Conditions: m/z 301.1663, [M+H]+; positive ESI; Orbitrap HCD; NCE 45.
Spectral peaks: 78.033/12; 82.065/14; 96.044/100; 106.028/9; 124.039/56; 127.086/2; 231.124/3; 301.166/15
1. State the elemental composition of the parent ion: C16H21N4O2+
2. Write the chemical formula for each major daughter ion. 96.044 C5H6NO+; 82.065 C5H8N+; 78.033 C5H4N+
3. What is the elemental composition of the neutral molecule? C16H20N4O2
4. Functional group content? amide, pyridine, piperidine
5. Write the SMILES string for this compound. CC(C)c1nnc(C2CCN(C(=O)c3ccccn3)CC2)o1
